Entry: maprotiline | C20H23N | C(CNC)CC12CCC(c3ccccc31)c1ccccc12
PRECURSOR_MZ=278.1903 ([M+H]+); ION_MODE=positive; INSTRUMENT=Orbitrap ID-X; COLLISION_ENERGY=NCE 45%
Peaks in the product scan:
strong (>30%): 219.117 [C17H15+] 117.070 [C9H9+] 191.086 [C15H11+] 250.159 [C18H20N+] 91.054 [C7H7+] 178.078 [C14H10+]
medium (5-30%): 169.101 [C13H13+] 131.086 [C10H11+]
